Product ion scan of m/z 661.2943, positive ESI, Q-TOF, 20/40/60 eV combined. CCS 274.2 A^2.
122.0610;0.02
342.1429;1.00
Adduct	[2M+Na]+
Formula	C16H21N3O4
Fragments	342.1429 C16H21N3NaO4+
Rdbe	8
Name	5-[(tert-butoxy)methyl]-N-[(3-methoxypyridin-2-yl)methyl]-1,2-oxazole-3-carboxamide
Smiles	COc1cccnc1CNC(=O)c1cc(COC(C)(C)C)on1
